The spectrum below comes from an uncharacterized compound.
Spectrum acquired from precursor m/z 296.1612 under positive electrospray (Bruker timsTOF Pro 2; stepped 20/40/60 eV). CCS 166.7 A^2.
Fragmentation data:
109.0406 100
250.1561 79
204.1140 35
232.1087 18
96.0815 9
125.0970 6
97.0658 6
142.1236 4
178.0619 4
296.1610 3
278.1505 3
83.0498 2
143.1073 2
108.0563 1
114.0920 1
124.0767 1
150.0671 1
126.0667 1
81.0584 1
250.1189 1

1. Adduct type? [M+H]+
2. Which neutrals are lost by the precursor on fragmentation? CH2O2 (formic acid (or H2O + CO)) to 250.1561
3. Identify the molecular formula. C14H21N3O4
4. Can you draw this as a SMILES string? CCOC1CC(NC(=O)c2cc(C)[nH]n2)(C(=O)O)C1(C)C
